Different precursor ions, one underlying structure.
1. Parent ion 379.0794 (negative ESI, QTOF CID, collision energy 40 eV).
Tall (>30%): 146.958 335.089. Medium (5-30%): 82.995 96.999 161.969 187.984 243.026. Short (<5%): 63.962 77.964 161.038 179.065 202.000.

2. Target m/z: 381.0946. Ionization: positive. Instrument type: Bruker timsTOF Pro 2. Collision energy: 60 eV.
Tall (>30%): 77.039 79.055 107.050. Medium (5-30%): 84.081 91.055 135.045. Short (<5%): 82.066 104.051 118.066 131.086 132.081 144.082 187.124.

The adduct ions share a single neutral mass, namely 380.0867 from 379.0794 as [M-H]-, 380.0873 from 381.0946 as [M+H]+.
Formula	C17H20N2O4S2
Fragments	from the [M+H]+ precursor, 135.045 C8H7O2+, 107.050 C7H7O+, 91.055 C7H7+, 79.055 C6H7+, 77.039 C6H5+
Smiles	O=C(O)C(c1ccccc1)N1CCC(NS(=O)(=O)c2cccs2)CC1
Name	2-phenyl-2-[4-(thiophene-2-sulfonamido)piperidin-1-yl]acetic acid
